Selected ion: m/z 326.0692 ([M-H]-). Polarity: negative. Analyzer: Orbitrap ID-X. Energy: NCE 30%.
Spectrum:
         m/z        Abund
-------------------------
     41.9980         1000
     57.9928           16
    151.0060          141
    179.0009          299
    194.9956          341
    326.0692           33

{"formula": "C17H14ClN3O2", "diagnostic_ions": "41.9980 = cyanate", "smiles": "Cc1ccc(-c2nonc2NC(=O)c2cccc(Cl)c2)cc1C"}
